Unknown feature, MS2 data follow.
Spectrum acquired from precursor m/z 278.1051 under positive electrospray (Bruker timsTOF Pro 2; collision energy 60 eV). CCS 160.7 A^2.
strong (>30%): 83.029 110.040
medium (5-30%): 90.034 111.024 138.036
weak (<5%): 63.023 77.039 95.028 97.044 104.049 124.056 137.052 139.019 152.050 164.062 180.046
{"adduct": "[M+H]+", "formula": "C12H12FN5O2", "smiles": "c1(NC(=O)c2cc(NC(C)=O)ccc2F)ncnn1C", "name": "5-acetamido-2-fluoro-N-(1-methyl-1H-1,2,4-triazol-5-yl)benzamide"}
